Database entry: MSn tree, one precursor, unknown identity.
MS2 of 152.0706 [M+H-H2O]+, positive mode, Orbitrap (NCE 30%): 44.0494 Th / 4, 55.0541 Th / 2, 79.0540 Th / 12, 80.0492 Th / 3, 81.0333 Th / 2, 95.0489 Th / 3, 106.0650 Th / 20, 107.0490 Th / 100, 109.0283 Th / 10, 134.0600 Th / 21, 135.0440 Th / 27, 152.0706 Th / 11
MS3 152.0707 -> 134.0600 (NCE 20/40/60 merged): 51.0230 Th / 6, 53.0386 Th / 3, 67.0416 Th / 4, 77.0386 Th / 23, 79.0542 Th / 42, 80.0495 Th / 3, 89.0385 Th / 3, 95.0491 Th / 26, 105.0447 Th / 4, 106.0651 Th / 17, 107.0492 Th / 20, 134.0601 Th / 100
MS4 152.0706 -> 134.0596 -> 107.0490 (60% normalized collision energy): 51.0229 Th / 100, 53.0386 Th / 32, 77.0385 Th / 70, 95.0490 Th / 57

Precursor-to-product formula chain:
C8H10NO2+ -(H2O)-> C8H8NO+ -(CHN)-> C7H7O+
- Suggest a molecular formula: C8H11NO3
- Compound: norepinephrine
- Proposed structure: NCC(O)c1ccc(O)c(O)c1
